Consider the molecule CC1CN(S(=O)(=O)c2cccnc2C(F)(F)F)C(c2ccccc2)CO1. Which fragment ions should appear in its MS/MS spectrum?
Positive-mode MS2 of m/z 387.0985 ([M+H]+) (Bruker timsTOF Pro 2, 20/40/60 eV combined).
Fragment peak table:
91.0549 14
101.0205 7
103.0298 4
118.0661 5
119.0736 7
127.0238 4
128.0316 25
136.0382 4
143.0741 3
144.0269 3
146.0224 3
147.0302 11
148.0380 20
158.0976 13
164.0330 5
176.1081 100
186.9983 11
211.9997 10
227.0301 5
387.0987 83
